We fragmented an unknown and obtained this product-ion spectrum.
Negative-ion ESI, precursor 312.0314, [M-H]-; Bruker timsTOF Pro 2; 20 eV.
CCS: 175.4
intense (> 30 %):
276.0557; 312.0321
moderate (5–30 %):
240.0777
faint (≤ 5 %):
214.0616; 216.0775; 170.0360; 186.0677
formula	C13H13Cl2N3O2
smiles	O=C(NCC=C(Cl)Cl)c1ccnc(NC(=O)C2CC2)c1
